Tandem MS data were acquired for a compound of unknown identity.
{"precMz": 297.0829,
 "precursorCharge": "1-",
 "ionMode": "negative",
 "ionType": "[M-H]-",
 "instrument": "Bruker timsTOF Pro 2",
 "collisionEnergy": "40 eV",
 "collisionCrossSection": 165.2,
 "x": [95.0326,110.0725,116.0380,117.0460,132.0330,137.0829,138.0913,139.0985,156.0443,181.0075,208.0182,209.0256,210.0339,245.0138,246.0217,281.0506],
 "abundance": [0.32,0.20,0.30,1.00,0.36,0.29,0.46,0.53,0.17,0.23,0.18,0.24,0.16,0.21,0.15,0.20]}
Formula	C12H15FN4O2S
Groups	aniline nitrogen; sulfonamide; benzene ring; aryl fluoride
Smiles	CC(C)c1nc(NS(=O)(=O)c2ccccc2F)n(C)n1
